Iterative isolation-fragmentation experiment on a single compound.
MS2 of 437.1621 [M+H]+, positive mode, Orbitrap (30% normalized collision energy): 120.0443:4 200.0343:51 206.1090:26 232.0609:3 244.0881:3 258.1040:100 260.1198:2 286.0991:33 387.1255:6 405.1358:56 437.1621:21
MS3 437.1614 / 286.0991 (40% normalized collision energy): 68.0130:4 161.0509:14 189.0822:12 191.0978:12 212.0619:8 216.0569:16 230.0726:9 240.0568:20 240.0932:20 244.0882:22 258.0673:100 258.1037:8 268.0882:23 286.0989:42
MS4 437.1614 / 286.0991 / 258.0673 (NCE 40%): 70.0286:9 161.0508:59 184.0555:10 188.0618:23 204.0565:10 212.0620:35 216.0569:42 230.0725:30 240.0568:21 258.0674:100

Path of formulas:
C23H22FN4O4+, minus C8H9NO2 gives C15H13FN3O2+, minus C2H4 gives C13H9FN3O2+
Predicted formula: C23H21FN4O4. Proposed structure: CCc1c(-c2ccc(F)cc2)nn2c1NC(=O)C2CC(=O)Nc1ccccc1C(=O)OC.
